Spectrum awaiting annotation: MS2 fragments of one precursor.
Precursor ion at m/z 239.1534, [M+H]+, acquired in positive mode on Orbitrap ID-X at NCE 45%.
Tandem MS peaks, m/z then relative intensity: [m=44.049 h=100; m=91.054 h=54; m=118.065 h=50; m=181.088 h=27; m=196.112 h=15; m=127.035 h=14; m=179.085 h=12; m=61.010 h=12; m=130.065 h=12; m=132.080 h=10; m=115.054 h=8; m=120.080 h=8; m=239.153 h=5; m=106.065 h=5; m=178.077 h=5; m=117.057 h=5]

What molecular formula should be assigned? C16H18N2. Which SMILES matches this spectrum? CN1Cc2c(N)cccc2C(c2ccccc2)C1. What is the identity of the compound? Nomifensine.
